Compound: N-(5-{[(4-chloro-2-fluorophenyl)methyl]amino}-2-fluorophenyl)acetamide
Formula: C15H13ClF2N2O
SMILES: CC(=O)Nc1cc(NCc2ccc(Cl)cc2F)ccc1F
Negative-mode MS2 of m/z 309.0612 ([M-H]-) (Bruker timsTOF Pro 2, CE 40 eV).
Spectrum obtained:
(108.9850;267)[C6H2Cl-]  (117.0463;36)[C7H5N2-]  (128.9913;261)[C6H3ClF-]  (145.0406;122)[C8H5N2O-]  (146.0485;999)[C8H6N2O-]
